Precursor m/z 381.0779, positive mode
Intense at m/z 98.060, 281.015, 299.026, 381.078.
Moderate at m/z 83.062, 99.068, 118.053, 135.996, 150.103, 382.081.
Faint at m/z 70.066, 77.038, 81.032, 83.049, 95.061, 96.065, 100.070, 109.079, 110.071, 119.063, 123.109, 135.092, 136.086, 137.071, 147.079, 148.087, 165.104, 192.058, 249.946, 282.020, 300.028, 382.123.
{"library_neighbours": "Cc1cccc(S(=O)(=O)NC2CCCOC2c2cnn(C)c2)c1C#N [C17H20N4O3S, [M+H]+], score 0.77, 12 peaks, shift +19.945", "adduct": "[M+H]+", "candidate_formulas": "C16H17ClN4O3S (-1.0 ppm), C19H18F2O2S2 (-2.6 ppm), C16H19F3O3S2 (-5.7 ppm), C24H12O5 (+5.7 ppm), C22H14F2O2S (+6.2 ppm); 185 CHNOPSFCl formulas within 10 ppm", "formula": "C16H17ClN4O3S", "diagnostic_ions": "77.038 = phenyl", "groups": "nitrile, sulfonamide, benzene ring, pyrazole, aryl chloride", "smiles": "N(C1CCCOC1c1cnn(C)c1)S(=O)(=O)c1ccc(Cl)cc1C#N", "instrument": "Bruker timsTOF Pro 2", "collision_energy": "stepped 20/40/60 eV", "ccs": "265.1"}
